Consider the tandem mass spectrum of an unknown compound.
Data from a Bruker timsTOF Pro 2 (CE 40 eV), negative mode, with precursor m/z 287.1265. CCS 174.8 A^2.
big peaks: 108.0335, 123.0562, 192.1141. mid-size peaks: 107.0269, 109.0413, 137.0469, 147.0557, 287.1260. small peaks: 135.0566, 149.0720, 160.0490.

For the [M-H]- case the neutral comes to 287.1265 + 1.0073 = 288.1338 Da.
28 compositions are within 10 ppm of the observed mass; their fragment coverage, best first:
C13H16N6O2 +1.1 ppm, 100%
C10H17FN6O3 -2.9 ppm, 100%
C10H20ClF3N4 +3.2 ppm, 99%
C8H17ClN10 +4.0 ppm, 99%
C11H21N4O3P -4.7 ppm, 99%
Tie-break: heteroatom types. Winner C13H16N6O2 (+1.1 ppm, RDBE 9); runner-up C10H17FN6O3 needs more element kinds.
Major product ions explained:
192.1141 C10H14N3O-, loss of C3HN3O
149.0720 C8H9N2O-, loss of C5H6N4O
147.0557 C8H7N2O-, loss of C5H8N4O
137.0469 C5H5N4O-, loss of C8H10N2O
123.0562 C6H7N2O-, loss of C7H8N4O
109.0413 C5H5N2O-, loss of C8H10N4O
107.0269 C5H3N2O-, loss of C8H12N4O
These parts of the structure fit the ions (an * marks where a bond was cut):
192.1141 *N1CCN(c2cc(OC)ccn2)CC1
123.0562 *N(*)c1cc(OC)ccn1
109.0413 *C(=O)N1CCN(*)CC1
Answer: C13H16N6O2, COc1ccnc(N2CCN(C(=O)c3c[nH]nn3)CC2)c1
